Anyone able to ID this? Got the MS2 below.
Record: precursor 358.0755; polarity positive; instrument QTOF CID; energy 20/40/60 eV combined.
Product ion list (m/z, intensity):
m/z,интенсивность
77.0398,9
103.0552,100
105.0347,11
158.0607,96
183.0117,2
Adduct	[M+H]+
Neutral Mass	357.0671
Precursor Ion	C18H16NO5S+
Fragments	158.0607 C10H8NO+; 105.0347 C7H5O+; 77.0398 C6H5+
Diagnostic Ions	105.0347 = benzoyl, 77.0398 = phenyl
Formula	C18H15NO5S
Name	(5-phenyl-1,3-oxazol-2-yl)methyl 3-methanesulfonylbenzoate
Smiles	CS(=O)(=O)c1cccc(C(=O)OCc2ncc(-c3ccccc3)o2)c1
